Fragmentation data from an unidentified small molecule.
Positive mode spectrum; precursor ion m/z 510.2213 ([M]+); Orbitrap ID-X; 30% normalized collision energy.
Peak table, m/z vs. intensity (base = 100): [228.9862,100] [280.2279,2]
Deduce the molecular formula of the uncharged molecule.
C26H41BrNO4+
Write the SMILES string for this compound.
COc1cc(Br)c(C[N+]2(CCOCCC3CCC4CC3C4(C)C)CCOCC2)cc1OC
Proposed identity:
Pinaverium
